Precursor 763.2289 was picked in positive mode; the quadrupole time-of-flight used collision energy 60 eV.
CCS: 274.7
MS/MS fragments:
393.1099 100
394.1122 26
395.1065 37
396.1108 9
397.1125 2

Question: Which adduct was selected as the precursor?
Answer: [2M+Na]+
Question: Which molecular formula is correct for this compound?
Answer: C19H19ClN4O2
Question: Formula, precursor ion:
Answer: C38H38Cl2N8NaO4+
Question: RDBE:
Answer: 12
